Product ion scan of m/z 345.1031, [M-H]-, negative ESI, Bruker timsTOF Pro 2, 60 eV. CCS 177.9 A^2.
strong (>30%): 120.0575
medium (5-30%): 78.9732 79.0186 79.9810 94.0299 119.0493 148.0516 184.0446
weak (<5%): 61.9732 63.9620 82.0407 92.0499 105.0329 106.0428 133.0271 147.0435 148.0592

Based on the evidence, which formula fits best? C16H18N4O3S
Annotation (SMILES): n1nc(CCNS(=O)(=O)c2cc(C)ccc2C)[nH]c1-c1ccco1
Name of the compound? N-{2-[5-(furan-2-yl)-4H-1,2,4-triazol-3-yl]ethyl}-2,5-dimethylbenzene-1-sulfonamide
